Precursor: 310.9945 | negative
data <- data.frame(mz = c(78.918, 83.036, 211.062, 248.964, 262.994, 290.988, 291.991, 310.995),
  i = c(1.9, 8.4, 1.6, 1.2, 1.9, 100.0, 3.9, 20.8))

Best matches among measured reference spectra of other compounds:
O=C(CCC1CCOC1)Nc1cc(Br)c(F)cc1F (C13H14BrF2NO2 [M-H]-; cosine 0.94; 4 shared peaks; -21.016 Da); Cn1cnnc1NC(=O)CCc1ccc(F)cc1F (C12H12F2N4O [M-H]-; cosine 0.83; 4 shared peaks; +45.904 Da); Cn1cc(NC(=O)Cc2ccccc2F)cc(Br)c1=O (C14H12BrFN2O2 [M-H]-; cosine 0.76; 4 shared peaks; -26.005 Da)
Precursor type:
[M-H]-
Molecular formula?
C11H10BrFN4O
Formula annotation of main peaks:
290.988 C11H8BrN4O-; 83.036 C2H3N4-
List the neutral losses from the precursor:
FH (hydrogen fluoride) to 290.988
Best-matching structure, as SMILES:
O=C(CCc1ccc(Br)cc1F)Nc1nnc[nH]1
Which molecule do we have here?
3-(4-bromo-2-fluorophenyl)-N-(4H-1,2,4-triazol-3-yl)propanamide
Instrument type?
Bruker timsTOF Pro 2
CE:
20 eV
CCS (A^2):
243.0
